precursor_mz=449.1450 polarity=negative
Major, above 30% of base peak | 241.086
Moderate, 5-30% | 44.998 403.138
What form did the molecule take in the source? [M+HCOO]-
Uncharged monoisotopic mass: 404.1471
What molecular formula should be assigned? C21H24O8
For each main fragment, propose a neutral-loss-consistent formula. 403.138 C21H23O8-; 241.086 C15H13O3-; 44.998 CHO2-
Class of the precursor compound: Stilbene glycosides
Which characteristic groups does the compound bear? phenol; alcohol; methoxy; glycoside; benzene ring
Suggested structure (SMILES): COc1cc(O)cc(C=Cc2ccc(OC3OC(CO)C(O)C(O)C3O)cc2)c1
What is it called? Pinostilbenoside
Instrument: Orbitrap ID-X
Energy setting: 20% (normalized)
